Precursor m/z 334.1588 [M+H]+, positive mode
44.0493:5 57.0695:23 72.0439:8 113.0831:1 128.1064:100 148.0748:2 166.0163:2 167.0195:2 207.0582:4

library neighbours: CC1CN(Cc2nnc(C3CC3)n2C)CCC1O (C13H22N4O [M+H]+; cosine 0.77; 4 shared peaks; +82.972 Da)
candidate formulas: C12H26F2NO5P (-0.4 ppm), C17H23N3O2S (+1.3 ppm), C12H26F3N3S2 (-1.5 ppm), C14H24FN3O3S (-2.2 ppm), C12H18F3N7O (-2.9 ppm); 23 CHNOPSFCl formulas within 5 ppm
formula: C17H23N3O2S
fragments: 128.1064 C7H14NO+, 72.0439 C3H6NO+, 57.0695 C4H9+
diagnostic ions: 57.0695 = butyl cation
smiles: COc1ccc(-c2cnc(SCCNC(=O)C(C)(C)C)[nH]2)cc1
instrument: Orbitrap ID-X
collision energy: NCE 60%
